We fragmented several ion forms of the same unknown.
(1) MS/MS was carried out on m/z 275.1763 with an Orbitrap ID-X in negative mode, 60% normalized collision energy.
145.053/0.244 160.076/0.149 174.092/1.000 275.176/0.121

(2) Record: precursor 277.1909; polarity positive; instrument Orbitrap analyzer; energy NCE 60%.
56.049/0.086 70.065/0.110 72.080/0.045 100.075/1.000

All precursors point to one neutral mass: 276.1836 from 275.1763 as [M-H]-; 276.1836 from 277.1909 as [M+H]+.
Give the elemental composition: C16H24N2O2
Assign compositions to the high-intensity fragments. from the [M-H]- precursor, 174.092 C11H12NO-; 160.076 C10H10NO-; 145.053 C9H7NO-
Name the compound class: Organoheterocyclic compounds / Indoles and derivatives
Structure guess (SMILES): CCc1c(C)[nH]c2c1C(=O)C(CN1CCOCC1)CC2
Annotated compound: Molindone
